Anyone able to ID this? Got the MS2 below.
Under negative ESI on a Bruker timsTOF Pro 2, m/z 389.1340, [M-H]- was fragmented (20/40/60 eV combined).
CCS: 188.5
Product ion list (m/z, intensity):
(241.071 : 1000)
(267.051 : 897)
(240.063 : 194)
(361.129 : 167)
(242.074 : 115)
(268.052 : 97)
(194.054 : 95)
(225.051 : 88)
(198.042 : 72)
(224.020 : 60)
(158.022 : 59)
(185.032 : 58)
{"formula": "C18H17F3N6O", "smiles": "C#CCCC1(CCC(=O)Nc2cc(-c3n[nH]c(C)n3)cc(C(F)(F)F)c2)N=N1"}
